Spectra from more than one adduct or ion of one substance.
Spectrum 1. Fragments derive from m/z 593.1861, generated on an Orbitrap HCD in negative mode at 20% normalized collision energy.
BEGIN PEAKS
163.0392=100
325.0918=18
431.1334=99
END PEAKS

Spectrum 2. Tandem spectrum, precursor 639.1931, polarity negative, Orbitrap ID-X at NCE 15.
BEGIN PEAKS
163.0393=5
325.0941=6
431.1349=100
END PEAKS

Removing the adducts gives 594.1934 from 593.1861 as [M-H]-; 594.1949 from 639.1931 as [M+HCOO]-.
FORMULA: C28H34O14
FRAGMENTS: from the [M-H]- precursor, 431.1334 C22H23O9-; 325.0918 C15H17O8-; 163.0392 C9H7O3-
SMILES: O=C(C=Cc1ccc(OC2OC(CO)C(O)C(O)C2O)cc1)OCc1ccc(OC2OC(CO)C(O)C(O)C2O)cc1
NAME: Shancigusin I
